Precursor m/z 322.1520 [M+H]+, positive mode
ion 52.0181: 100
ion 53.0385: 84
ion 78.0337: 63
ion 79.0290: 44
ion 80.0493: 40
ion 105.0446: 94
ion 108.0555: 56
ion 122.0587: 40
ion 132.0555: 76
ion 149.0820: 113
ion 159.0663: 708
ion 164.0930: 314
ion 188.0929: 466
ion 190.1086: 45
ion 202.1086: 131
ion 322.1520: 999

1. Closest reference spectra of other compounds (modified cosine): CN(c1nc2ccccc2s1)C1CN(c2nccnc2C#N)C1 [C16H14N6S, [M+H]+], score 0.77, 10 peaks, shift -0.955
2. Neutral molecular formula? C15H15N9
3. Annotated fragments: 202.1086 C10H12N5+; 188.0929 C9H10N5+; 164.0930 C7H10N5+; 159.0663 C8H7N4+; 149.0820 C7H9N4+; 105.0446 C6H5N2+; 53.0385 C4H5+; 52.0181 C3H2N+
4. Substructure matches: nitrile, imidazole, pyrimidine
5. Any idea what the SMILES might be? n1cn(C)c2ncnc(N(C)C3CN(c4nccnc4C#N)C3)c12
6. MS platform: Orbitrap ID-X, MSn scans merged into one pseudo-MS2
7. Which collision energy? NCE 20/40/45/60 merged
